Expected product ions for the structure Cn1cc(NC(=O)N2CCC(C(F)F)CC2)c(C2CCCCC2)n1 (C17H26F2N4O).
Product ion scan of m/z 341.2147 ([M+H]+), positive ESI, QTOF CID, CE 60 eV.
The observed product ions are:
77.0394 | 26; 79.0546 | 45 = C6H7+; 81.0452 | 79 = C4H5N2+; 82.0530 | 40 = C4H6N2+; 83.0859 | 126 = C6H11+; 96.0560 | 40 = C4H6N3+; 97.0403 | 36 = C4H5N2O+; 124.0515 | 1000 = C5H6N3O+; 136.0514 | 50 = C6H6N3O+; 136.0945 | 59 = C6H12F2N+
162.0685 | 25 = C8H8N3O+; 206.1295 | 411 = C11H16N3O+
CCS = 188.8
